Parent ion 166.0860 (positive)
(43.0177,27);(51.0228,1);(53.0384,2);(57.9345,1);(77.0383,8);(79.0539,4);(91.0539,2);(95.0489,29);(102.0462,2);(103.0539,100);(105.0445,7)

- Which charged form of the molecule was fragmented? [M+H]+
- Neutral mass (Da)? 165.0790
- Formula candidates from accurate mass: C9H11NO2 (-1.5 ppm), C4H12ClN5 (+3.6 ppm)
- Based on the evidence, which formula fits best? C9H11NO2
- Annotate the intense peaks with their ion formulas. 103.0539 C8H7+; 79.0539 C6H7+; 77.0383 C6H5+; 43.0177 C2H3O+
- Which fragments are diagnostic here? 77.0383 = phenyl
- Propose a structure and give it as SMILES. CC(N)(C(=O)O)c1ccccc1
- MS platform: Orbitrap ID-X
- CE: 60% (normalized)
